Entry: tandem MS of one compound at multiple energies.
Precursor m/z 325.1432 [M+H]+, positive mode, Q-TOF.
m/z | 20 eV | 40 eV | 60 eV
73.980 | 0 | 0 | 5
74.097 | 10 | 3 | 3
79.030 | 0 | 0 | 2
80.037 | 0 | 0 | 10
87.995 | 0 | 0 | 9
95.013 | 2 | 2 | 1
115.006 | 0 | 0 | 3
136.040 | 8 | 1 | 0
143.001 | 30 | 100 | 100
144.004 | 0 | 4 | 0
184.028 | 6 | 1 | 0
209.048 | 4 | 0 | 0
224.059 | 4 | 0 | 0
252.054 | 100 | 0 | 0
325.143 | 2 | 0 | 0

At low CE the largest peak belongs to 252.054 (C11H11ClN3O2+); by high CE, 143.001 (C5H4ClN2O+) is largest.
- Which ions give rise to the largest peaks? 252.054 C11H11ClN3O2+; 143.001 C5H4ClN2O+
- Candidate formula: C15H21ClN4O2
- Structure, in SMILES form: N(CC)(CC)C(CNC(=O)c1c(Cl)cnn1C)c1ccco1
